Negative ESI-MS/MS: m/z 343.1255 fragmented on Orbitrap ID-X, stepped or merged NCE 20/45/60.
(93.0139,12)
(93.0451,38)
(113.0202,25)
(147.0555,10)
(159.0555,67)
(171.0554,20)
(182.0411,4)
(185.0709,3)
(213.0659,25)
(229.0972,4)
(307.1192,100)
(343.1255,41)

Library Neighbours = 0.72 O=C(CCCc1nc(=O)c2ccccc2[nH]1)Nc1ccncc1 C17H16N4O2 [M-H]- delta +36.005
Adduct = [M-H]-
Formula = C19H18F2N2O2
Smiles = Cc1ccc(N2CCC(NC(=O)c3cc(F)cc(F)c3)C2=O)cc1C
